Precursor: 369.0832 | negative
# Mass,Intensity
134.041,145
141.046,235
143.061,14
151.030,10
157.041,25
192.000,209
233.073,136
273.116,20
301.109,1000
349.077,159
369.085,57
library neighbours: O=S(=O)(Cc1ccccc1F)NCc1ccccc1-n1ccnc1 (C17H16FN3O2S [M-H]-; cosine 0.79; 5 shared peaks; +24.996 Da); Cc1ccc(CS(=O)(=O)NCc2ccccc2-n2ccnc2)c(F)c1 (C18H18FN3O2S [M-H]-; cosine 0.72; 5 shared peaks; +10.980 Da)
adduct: [M-H]-
formula: C18H15FN4O2S
fragments: 349.077 C18H13N4O2S-, 192.000 C8H4N2O2S-, 141.046 C9H5N2-, 134.041 C8H5FN-
groups: nitrile, sulfonamide, benzene ring, imidazole, aryl fluoride
smiles: N#Cc1ccc(CS(=O)(=O)NCc2ccccc2-n2ccnc2)c(F)c1
instrument: Bruker timsTOF Pro 2
collision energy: 20 eV
ccs: 187.3
